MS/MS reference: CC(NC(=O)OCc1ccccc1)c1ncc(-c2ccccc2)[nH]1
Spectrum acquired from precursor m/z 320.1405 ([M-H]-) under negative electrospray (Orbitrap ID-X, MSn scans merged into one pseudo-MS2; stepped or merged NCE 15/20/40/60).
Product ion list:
41.9981 121
116.0507 134
169.0770 999
